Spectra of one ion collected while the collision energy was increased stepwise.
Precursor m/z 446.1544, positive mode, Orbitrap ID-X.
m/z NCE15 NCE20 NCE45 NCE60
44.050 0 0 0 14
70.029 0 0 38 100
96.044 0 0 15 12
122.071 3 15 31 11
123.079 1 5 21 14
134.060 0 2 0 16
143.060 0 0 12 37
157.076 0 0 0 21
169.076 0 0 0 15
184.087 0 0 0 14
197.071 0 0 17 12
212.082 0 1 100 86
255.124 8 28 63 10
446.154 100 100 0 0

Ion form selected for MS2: [M+H]+. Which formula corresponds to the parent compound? C20H18F3N7O2. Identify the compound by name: Acrizanib. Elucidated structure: CNCc1cc(Oc2ccc3c(ccn3C(=O)Nc3cc(C(F)(F)F)n(C)n3)c2)ncn1.
